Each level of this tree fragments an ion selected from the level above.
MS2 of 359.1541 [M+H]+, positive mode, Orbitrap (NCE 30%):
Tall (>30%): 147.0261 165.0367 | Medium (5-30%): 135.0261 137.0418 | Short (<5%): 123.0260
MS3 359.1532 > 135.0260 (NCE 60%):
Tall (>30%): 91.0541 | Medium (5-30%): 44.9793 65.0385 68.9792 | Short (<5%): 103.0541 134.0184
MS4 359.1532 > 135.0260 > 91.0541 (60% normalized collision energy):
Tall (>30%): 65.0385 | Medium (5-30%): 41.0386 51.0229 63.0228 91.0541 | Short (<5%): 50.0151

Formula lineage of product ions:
C18H23N4O2S+ -(C10H16N4O2)-> C8H7S+ -(CS)-> C7H7+
- Predicted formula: C18H22N4O2S
- Propose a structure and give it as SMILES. O=C(C)Nc1cnn(C2CCN(C(=O)c3ccccc3SCC)C2)c1
